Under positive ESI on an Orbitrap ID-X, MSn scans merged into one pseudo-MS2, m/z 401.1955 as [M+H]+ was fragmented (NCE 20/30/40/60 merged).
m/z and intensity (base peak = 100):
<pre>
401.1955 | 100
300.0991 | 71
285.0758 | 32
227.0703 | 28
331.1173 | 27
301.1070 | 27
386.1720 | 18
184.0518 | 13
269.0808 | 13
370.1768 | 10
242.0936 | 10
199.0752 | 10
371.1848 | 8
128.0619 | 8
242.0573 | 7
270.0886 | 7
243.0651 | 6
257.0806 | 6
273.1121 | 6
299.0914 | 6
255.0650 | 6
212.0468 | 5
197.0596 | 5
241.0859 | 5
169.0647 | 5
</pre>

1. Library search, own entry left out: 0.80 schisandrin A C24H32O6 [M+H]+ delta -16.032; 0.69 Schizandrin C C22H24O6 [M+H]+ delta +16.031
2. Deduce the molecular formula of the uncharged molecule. C23H28O6
3. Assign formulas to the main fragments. 331.1173 C18H19O6+; 300.0991 C17H16O5+; 285.0758 C16H13O5+
4. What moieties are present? methoxy, benzene ring
5. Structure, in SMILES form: COc1cc2c(c(OC)c1OC)-c1c(cc3c(c1OC)OCO3)CC(C)C(C)C2
6. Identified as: Schisandrin B
7. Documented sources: Schisandra chinensis, Schisandra sphenanthera, Schisandra rubriflora and others
